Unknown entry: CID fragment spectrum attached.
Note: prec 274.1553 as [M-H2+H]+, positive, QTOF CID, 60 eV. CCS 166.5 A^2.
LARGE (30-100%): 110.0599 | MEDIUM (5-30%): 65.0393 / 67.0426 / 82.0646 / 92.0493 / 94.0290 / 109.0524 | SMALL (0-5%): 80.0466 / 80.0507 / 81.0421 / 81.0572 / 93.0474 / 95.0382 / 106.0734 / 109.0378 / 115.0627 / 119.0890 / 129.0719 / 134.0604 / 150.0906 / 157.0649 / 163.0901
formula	C15H21N3O2
groups	secondary amine, furan
smiles	Cc1ccoc1CNC(c1nc(C2CC2)no1)C(C)C
name	[1-(3-cyclopropyl-1,2,4-oxadiazol-5-yl)-2-methylpropyl][(3-methylfuran-2-yl)methyl]amine
